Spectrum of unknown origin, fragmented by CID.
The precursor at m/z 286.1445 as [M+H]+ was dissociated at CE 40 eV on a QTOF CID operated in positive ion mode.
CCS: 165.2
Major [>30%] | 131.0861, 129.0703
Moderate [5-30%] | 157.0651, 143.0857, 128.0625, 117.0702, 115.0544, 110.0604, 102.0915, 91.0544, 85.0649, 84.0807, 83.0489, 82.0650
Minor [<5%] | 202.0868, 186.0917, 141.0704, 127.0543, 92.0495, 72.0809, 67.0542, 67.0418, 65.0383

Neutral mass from [M+H]+: 286.1445 - 1.0073 = 285.1372 Da.
Against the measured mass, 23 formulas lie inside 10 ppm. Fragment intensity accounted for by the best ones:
C8H21FN5O3P +2.2 ppm, 93%
C17H19NO3 +2.6 ppm, 100%
C8H24N5O2PS -5.6 ppm, 93%
C11H20N5O2P +6.2 ppm, 91%
C10H16FN7O2 +8.0 ppm, 99%
C17H19NO3 explains the most fragment signal, so it is taken as the formula (+2.6 ppm, 9 rings plus double bonds).
Working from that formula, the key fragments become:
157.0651 C11H9O+, loss of C6H11NO2
131.0861 C10H11+, loss of C7H9NO3
129.0703 C10H9+, loss of C7H11NO3
128.0625 C10H8+, loss of C7H12NO3
83.0489 C5H7O+, loss of C12H13NO2
Annotated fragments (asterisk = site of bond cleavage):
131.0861 *CC1(*)CCc2ccccc21
129.0703 *CC1(*)CCc2ccccc21
128.0625 *CC1(*)CCc2ccccc21
83.0489 *CC1CCOC1
Identified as O=C1CC2(CCc3ccccc32)C(=O)N1CC1CCOC1 (molecular formula C17H19NO3).
